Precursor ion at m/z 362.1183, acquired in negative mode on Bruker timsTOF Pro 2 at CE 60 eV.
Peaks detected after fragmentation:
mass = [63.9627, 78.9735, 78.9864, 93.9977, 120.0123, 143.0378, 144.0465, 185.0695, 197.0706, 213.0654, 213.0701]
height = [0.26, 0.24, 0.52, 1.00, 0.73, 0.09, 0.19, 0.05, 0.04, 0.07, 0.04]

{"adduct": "[M-H]-", "formula": "C17H21N3O4S", "groups": "amide; methoxy; sulfonamide; benzene ring; pyridine; piperidine", "smiles": "COc1ccc2nc(C(=O)N3CCC(NS(C)(=O)=O)CC3)ccc2c1", "name": "N-[1-(6-methoxyquinoline-2-carbonyl)piperidin-4-yl]methanesulfonamide"}
